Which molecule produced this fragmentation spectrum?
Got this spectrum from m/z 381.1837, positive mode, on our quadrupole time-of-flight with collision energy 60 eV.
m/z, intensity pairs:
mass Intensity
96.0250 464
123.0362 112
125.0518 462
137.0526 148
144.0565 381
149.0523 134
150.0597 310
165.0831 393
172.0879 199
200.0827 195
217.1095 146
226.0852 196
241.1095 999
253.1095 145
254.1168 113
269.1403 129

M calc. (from [M+H]+): 381.1837 - 1.0073 = 380.1764 Da
My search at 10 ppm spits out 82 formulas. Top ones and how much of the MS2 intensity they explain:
C20H21FN6O +0.9 ppm, 100%
C17H22F2N6O2 -2.1 ppm, 97%
C18H26FN4O2P -3.5 ppm, 97%
Fragment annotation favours C20H21FN6O, with a +0.9 ppm error and RDBE of 13.
Identify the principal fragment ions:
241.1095 C13H13N4O+, loss of C7H9FN2
226.0852 C12H10N4O+, loss of C8H12FN2
200.0827 C11H10N3O+, loss of C9H12FN3
165.0831 C9H10FN2+, loss of C11H12N4O
150.0597 C8H7FN2+, loss of C12H15N4O
125.0518 C6H6FN2+, loss of C14H16N4O
96.0250 C5H3FN+, loss of C15H19N5O
Cleavage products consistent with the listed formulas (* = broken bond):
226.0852 *C(*)Nc1ccc(-c2nc(CC)cc(=O)[nH]2)cn1
200.0827 *c1ccc(-c2nc(CC)cc(=O)[nH]2)cn1
165.0831 *C1CCN(c2ncccc2F)C1
150.0597 *CCN(C*)c1ncccc1F
ID: CCc1cc(=O)[nH]c(-c2ccc(NC3CCN(c4ncccc4F)C3)nc2)n1  FORMULA: C20H21FN6O
